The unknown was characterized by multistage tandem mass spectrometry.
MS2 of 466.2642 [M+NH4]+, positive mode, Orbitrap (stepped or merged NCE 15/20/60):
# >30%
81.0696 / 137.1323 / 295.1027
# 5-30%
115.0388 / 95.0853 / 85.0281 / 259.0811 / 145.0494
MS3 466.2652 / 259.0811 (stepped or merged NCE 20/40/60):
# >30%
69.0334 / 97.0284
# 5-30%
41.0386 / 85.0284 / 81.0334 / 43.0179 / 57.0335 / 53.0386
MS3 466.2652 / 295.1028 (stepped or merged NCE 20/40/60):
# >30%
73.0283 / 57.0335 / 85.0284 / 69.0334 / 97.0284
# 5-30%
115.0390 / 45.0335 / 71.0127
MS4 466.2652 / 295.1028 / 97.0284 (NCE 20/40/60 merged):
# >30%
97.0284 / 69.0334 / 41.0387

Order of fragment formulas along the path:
C21H40NO10+, minus C10H25NO3 gives C11H15O7+
C21H40NO10+, minus C10H21NO gives C11H19O9+, minus C6H14O7 gives C5H5O2+
Molecular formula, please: C21H36O10
Classification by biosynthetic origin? Terpenoids; Monoterpenoids; Acyclic monoterpenoids
Output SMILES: C=CC(C)(CCC=C(C)C)OC1OC(COC2OCC(O)C(O)C2O)C(O)C(O)C1O
What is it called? (R)-Linalyl beta-vicianoside
Reported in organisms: Vincetoxicum mongolicum
